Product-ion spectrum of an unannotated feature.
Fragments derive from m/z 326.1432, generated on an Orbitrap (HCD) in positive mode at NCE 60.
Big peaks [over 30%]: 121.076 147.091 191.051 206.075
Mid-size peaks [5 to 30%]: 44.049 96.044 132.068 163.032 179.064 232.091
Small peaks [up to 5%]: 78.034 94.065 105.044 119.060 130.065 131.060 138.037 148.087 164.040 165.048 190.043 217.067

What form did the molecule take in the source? [M+H]+. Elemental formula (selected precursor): C17H20N5S+. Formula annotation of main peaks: 206.075 C10H12N3S+; 191.051 C9H9N3S+; 147.091 C9H11N2+. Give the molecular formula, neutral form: C17H19N5S. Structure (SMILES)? CCc1cc2c(N3CCN(c4ccccn4)CC3)ncnc2s1. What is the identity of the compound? 6-Ethyl-4-(4-(pyridin-2-yl)piperazin-1-yl)thieno[2,3-d]pyrimidine.
